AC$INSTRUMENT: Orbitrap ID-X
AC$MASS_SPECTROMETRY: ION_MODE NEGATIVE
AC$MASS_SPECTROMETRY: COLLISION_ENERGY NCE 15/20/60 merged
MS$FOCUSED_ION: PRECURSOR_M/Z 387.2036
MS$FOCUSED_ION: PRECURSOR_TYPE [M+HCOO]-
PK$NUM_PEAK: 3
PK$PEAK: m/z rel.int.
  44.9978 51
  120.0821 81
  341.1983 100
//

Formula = C19H26N4O2
Smiles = Cc1ccc(NC(=O)C(C)Nc2cnn(CC3CCCO3)c2)cc1C
